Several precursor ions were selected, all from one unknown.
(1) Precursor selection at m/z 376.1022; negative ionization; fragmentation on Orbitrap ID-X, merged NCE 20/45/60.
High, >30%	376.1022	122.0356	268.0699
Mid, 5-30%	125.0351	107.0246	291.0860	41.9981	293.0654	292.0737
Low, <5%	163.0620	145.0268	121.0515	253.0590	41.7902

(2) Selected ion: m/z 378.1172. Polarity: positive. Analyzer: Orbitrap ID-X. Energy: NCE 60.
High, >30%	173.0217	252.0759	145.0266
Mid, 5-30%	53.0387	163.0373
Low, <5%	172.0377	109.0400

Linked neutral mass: 377.1095 from 376.1022 as [M-H]-, 377.1099 from 378.1172 as [M+H]+
{"formula": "C17H14F3N5O2", "fragments": "from the [M-H]- precursor, 268.0699 C12H9F3N3O-; 145.0268 C7H4F3-; 122.0356 C5H4N3O-; 107.0246 C5H3N2O-; 41.9981 CNO-", "smiles": "C(=O)(Nc1cc(C)nn1-c1nc(=O)cc(C)[nH]1)c1cccc(C(F)(F)F)c1"}
